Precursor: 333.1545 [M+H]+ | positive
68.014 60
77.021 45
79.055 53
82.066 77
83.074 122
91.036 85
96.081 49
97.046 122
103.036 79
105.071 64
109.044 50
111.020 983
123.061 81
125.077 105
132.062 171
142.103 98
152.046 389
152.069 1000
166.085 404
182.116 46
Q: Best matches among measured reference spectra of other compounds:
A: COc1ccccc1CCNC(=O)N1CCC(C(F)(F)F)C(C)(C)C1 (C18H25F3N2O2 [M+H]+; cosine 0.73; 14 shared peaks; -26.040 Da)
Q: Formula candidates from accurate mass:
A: C14H19F3N4O2 (+3.7 ppm), C19H22ClFN2 (+5.0 ppm), C9H26ClN6O3P (-6.1 ppm), C15H25ClN2O4 (-9.2 ppm); 49 CHNOPSFCl formulas within 10 ppm
Q: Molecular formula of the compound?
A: C14H19F3N4O2
Q: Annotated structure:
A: O=C(Nc1cc(OC)ncn1)N1CCC(C(F)(F)F)C(C)(C)C1
Q: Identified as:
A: N-(6-methoxypyrimidin-4-yl)-3,3-dimethyl-4-(trifluoromethyl)piperidine-1-carboxamide
Q: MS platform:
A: Bruker timsTOF Pro 2
Q: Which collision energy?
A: 60 eV
